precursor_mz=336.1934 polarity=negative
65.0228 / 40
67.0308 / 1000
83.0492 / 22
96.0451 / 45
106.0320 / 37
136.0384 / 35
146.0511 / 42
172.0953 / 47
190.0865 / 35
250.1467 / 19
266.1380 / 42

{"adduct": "[M-H]-", "neutral_mass": "337.2002", "formula": "C17H27N3O4", "smiles": "COCC1(C(=O)NC2CC(Cn3cccn3)CC2O)CCOCC1", "instrument": "Bruker timsTOF Pro 2", "collision_energy": "60 eV", "ccs": "184.5"}
